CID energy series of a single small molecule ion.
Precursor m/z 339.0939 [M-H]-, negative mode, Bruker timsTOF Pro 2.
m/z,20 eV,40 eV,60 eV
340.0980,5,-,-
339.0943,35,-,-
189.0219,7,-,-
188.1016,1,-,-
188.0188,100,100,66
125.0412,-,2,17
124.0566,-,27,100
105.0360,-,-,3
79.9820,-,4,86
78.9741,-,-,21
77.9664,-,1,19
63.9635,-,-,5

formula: C14H17FN4O3S
name: 5-fluoro-2-methyl-N-{[5-(oxolan-3-yl)-4H-1,2,4-triazol-3-yl]methyl}benzene-1-sulfonamide
smiles: c1c(F)ccc(C)c1S(=O)(=O)NCc1nnc(C2CCOC2)[nH]1
